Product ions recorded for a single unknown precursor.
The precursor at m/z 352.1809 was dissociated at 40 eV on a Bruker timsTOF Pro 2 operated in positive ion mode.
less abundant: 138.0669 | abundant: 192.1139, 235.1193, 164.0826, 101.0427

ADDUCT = [M+H]+
NEUTRAL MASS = 351.1729
PRECURSOR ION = C16H26N5O2S+
FRAGMENTS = 235.1193 C11H15N4O2+, 192.1139 C10H14N3O+, 164.0826 C8H10N3O+, 138.0669 C6H8N3O+, 101.0427 C5H9S+
FORMULA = C16H25N5O2S
RDBE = 7
GROUPS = urea; thioether; piperidine
SMILES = Cn1ccnc(N2CCCC(NC(=O)NCC3CCCS3)C2)c1=O
NAME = 1-[1-(4-methyl-3-oxo-3,4-dihydropyrazin-2-yl)piperidin-3-yl]-3-[(thiolan-2-yl)methyl]urea
